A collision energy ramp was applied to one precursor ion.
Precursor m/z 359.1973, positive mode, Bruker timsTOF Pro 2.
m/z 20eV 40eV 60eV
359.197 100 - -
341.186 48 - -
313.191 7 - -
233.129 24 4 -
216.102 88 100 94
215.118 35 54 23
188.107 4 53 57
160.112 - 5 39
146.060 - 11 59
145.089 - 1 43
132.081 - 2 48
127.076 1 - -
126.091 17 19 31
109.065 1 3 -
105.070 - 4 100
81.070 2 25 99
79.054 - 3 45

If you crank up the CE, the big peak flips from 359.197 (C20H27N2O4+) to 105.070 (C8H9+).
How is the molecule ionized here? [M+H]+. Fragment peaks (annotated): 341.186 C20H25N2O3+, 233.129 C13H17N2O2+, 216.102 C13H14NO2+, 215.118 C13H15N2O+, 188.107 C12H14NO+, 160.112 C11H14N+, 146.060 C9H8NO+, 145.089 C10H11N+. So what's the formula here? C20H26N2O4. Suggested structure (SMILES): Cc1ccc(N2CCC(C(=O)NC3CCC(C(=O)O)CC3)C2=O)cc1C.
